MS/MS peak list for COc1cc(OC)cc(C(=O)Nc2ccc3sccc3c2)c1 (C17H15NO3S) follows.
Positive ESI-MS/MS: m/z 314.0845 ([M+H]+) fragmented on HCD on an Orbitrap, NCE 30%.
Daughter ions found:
strong (>30%): 165.0547 [C9H9O3+]
medium (5-30%): 139.0754 [C8H11O2+] 155.0702 314.0848 [C17H16NO3S+]
weak (<5%): 124.0519 [C7H8O2+] 148.0215 [C8H6NS+] 176.0167 [C9H6NOS+]
